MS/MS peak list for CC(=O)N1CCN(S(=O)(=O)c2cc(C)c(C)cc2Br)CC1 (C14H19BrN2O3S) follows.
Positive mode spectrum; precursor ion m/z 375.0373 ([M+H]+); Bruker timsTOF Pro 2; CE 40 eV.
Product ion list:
85.076 100 C4H9N2+
86.083 46 C4H10N2+
182.981 16 C8H8Br+
333.027 16 C12H18BrN2O2S+
104.062 12 C8H8+
68.049 6 C4H6N+
210.987 3
83.060 2 C4H7N2+
69.057 2 C4H7N+
CCS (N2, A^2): 175.6
